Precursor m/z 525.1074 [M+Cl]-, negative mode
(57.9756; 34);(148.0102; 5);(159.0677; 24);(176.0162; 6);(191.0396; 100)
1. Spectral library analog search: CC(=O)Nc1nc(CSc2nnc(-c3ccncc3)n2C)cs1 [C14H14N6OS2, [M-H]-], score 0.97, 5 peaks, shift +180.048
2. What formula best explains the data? C25H20F2N6OS
3. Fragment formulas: 191.0396 C8H7N4S-, 159.0677 C8H7N4-, 57.9756 CNS-
4. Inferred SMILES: Cn1c(SCC(=O)N2N=C(c3ccc(F)cc3)CC2c2ccc(F)cc2)nnc1-c1ccncc1
5. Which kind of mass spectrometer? Orbitrap ID-X, MSn scans merged into one pseudo-MS2
6. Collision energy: stepped or merged NCE 15/20/40/60
